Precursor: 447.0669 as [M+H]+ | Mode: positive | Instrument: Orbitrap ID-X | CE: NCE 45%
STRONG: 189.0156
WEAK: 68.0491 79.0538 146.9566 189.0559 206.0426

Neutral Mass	446.0582
Formula	C18H17F3N2O4S2
Smiles	O=C(c1ccc(OC(F)(F)F)cc1)N1CC2CC1CC2NS(=O)(=O)c1cccs1
